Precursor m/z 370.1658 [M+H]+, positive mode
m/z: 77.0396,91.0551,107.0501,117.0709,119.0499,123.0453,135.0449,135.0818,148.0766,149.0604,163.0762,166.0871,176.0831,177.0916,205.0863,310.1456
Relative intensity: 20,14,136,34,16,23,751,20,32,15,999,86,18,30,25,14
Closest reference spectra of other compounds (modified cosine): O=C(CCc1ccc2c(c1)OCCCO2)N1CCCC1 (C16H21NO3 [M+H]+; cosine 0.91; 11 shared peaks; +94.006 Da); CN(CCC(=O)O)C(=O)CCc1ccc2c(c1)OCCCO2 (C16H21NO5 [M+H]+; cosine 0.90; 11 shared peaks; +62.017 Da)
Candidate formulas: C21H23NO5 (+2.4 ppm), C16H24ClF4N3 (-2.6 ppm), C12H28N5O4PS (-3.9 ppm); 66 CHNOPSFCl formulas within 10 ppm
Neutral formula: C21H23NO5
Q: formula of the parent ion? C21H24NO5+
Unsaturation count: 11
Which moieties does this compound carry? carboxylic acid, amide, benzene ring
Translate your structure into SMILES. CN(Cc1ccc(C(=O)O)cc1)C(=O)CCc1ccc2c(c1)OCCCO2
Which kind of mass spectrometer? Bruker timsTOF Pro 2
CE: 40 eV
Collision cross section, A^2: 191.9
